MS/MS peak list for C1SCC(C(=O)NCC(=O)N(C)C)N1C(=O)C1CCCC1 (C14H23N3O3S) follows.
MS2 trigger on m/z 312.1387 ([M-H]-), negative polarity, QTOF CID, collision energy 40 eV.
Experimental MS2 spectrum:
small peaks, ≤ 5 %	216.0782, 108.0068
mid-size peaks, 5–30 %	188.0734, 183.0107, 145.0518 [C9H7NO-], 125.0389, 125.0368 [C5H5N2O2-], 70.9952 [C3H3S-], 66.0345 [C4H4N-]
big peaks, > 30 %	197.1302 [C10H17N2O2-], 187.0535 [C7H11N2O2S-], 170.0934 [C7H12N3O2-], 138.0916 [C8H12NO-], 98.0070 [C4H4NS-]
